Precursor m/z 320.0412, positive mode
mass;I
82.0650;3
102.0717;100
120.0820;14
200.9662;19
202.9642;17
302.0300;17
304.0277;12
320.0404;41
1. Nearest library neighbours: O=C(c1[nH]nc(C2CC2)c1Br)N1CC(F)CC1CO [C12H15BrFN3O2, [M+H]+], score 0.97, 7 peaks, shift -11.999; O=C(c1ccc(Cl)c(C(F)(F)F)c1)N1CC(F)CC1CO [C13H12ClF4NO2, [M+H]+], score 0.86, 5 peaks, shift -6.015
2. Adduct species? [M+H]+
3. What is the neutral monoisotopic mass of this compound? 319.0332
4. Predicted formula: C11H15BrFN3O2
5. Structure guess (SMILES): CCc1n[nH]c(C(=O)N2CC(F)CC2CO)c1Br
6. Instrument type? Bruker timsTOF Pro 2
7. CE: 20 eV
8. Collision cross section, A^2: 160.0
